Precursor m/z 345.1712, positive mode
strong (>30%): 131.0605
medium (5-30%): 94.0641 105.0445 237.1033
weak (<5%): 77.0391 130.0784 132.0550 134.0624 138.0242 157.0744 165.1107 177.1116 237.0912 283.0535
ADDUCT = [M+H]+
FORMULA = C21H20N4O
PRECURSOR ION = C21H21N4O+
RDBE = 14
SMILES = c1cncc(CNCc2ccc(OCc3cn4ccccc4n3)cc2)c1
INSTRUMENT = Bruker timsTOF Pro 2
COLLISION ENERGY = 40 eV
CCS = 175.8
